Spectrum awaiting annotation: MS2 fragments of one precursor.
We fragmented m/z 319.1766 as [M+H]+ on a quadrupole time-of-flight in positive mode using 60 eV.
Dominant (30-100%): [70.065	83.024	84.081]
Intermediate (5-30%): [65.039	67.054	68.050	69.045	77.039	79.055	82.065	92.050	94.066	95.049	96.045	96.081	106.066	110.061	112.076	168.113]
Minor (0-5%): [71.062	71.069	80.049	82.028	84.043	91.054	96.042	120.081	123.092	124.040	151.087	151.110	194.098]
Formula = C16H22N4O3
Smiles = Cc1noc(C2CCN(C(=O)C3CC(=O)N(C4CC4)C3)CC2)n1
